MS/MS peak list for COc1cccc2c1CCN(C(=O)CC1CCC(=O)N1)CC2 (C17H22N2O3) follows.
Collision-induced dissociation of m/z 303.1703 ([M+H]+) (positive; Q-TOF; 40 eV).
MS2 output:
strong (>30%): 149.097 [C10H13O+] 178.123 [C11H16NO+]
medium (5-30%): 84.045 [C4H6NO+] 119.086 [C9H11+] 161.097 [C11H13O+]
weak (<5%): 91.055 [C7H7+] 146.073 [C10H10O+] 202.123 [C13H16NO+] 220.134 [C13H18NO2+]
